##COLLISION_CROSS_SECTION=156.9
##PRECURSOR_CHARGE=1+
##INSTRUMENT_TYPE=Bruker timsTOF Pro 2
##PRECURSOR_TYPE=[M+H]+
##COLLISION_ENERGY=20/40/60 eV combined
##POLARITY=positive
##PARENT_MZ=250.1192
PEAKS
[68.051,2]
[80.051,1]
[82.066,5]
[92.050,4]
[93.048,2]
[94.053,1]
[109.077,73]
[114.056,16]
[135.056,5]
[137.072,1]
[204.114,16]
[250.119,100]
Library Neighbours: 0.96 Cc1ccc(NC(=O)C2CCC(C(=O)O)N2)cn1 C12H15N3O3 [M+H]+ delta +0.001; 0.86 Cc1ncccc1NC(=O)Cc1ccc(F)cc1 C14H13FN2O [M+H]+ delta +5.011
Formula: C12H15N3O3
Name: (2S,5R)-5-[(5-methylpyridin-3-yl)carbamoyl]pyrrolidine-2-carboxylic acid
Smiles: Cc1cncc(NC(=O)C2CCC(C(=O)O)N2)c1
